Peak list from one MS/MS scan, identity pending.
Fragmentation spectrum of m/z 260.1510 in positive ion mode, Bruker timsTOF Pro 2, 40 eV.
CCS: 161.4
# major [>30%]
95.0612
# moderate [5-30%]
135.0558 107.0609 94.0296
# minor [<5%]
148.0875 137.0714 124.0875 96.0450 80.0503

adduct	[M+H]+
formula	C13H17N5O
smiles	Cc1ncc(C(=O)N(C)Cc2cnn(C)c2)c(C)n1
